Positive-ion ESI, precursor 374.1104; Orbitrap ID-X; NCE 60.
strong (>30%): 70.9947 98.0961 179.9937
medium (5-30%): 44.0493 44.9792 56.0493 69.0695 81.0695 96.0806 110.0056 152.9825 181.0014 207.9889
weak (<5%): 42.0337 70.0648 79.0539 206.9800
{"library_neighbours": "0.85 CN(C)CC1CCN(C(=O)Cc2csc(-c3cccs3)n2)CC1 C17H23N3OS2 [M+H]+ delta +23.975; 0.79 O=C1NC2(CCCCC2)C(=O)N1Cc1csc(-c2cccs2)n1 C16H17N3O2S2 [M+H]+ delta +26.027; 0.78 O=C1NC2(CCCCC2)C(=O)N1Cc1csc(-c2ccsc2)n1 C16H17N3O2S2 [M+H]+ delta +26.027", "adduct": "[M+H]+", "candidate_formulas": "C17H19N5OS2 (+0.1 ppm), C10H17F2N5O8 (-3.7 ppm), C17H13F6N3 (+4.7 ppm); 60 CHNOPSFCl formulas within 5 ppm", "formula": "C17H19N5OS2", "smiles": "O=C(Cc1csc(-c2cccs2)n1)N1CCC(Cn2ccnn2)CC1", "name": "2-[2-(thiophen-2-yl)-1,3-thiazol-4-yl]-1-{4-[(1H-1,2,3-triazol-1-yl)methyl]piperidin-1-yl}ethan-1-one"}
